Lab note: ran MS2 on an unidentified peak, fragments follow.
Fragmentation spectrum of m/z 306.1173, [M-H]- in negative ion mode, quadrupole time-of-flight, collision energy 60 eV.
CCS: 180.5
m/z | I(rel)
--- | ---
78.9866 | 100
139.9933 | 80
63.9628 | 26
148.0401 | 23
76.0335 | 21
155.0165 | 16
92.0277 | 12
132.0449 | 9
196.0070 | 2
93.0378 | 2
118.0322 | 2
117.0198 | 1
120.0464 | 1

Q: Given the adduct [M-H]-, what is the neutral mass? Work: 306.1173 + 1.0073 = 307.1246 Da.
Searched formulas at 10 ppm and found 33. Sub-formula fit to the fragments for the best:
C16H21NO3S +1.2 ppm, 100%
C10H22N5O2PS +4.5 ppm, 99%
C12H20F2N3O2P -5.0 ppm, 90%
C9H18FN7O2S +6.2 ppm, 100%
C13H25NO3S2 -9.8 ppm, 88%
Coverage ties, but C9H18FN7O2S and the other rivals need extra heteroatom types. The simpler C16H21NO3S is right (+1.2 ppm; RDBE 7).
Diagnostic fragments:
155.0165 C7H7O2S-, loss of C9H13NO
139.9933 C6H4O2S-, loss of C10H16NO
132.0449 C8H6NO-, loss of C8H14O2S
92.0277 C6H4O-, loss of C10H16NO2S
78.9866 CH3O2S-, loss of C15H17NO
76.0335 C6H4-, loss of C10H16NO3S
63.9628 O2S-, loss of C16H20NO
Fragment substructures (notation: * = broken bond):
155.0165 *c1ccc(S(C)(=O)=O)cc1
139.9933 *c1ccc(S(*)(=O)=O)cc1
132.0449 *CNC(=O)c1ccc(*)cc1
78.9866 *S(C)(=O)=O
All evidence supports C16H21NO3S with the connectivity CS(=O)(=O)c1ccc(C(=O)NCCC2=CCCCC2)cc1.
